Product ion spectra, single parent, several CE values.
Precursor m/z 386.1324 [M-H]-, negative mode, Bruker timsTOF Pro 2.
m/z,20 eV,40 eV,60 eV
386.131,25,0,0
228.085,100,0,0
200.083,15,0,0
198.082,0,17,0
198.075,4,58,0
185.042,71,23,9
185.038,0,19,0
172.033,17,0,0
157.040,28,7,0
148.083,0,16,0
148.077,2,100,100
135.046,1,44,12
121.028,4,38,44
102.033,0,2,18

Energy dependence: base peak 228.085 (C11H12F2NO2-) at low CE -> 148.077 (C9H10NO-) at high CE.
Write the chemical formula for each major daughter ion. 228.085 C11H12F2NO2-, 200.083 C11H10N3O-, 198.075 C10H10F2NO-, 185.042 C9H7F2O2-, 157.040 C9H5N2O-, 148.077 C9H10NO-, 121.028 C7H5O2-, 102.033 C7H4N-. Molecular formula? C20H19F2N3O3. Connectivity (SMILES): N#Cc1cccc(CNC(=O)N2CCOC(c3cccc(OC(F)F)c3)C2)c1.
